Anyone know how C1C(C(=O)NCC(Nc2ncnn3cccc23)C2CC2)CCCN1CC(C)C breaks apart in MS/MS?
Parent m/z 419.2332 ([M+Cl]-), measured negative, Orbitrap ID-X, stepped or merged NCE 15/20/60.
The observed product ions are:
91.0298	63
133.0514	549	C6H5N4-
183.1503	66	C10H19N2O-
216.1248	262	C11H14N5-
383.2563	999	C21H31N6O-
419.2336	598
